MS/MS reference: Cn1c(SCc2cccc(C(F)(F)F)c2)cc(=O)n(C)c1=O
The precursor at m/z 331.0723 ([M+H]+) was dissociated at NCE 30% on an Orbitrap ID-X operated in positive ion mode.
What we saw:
82.029=88  140.043=40  141.051=518  159.042=999  222.073=76  234.038=43  254.045=52  299.066=31  307.075=63  311.066=509  331.072=178
